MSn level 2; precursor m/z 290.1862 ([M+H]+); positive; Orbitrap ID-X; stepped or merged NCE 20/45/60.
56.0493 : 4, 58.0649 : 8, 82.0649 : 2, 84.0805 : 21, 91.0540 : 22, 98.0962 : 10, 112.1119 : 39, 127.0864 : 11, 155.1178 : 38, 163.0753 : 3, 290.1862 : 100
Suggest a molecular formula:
C16H23N3O2
Characteristic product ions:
91.0540 = benzyl/tropylium
Top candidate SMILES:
CCN1CCCC1CNC(=O)C(=O)NCc1ccccc1
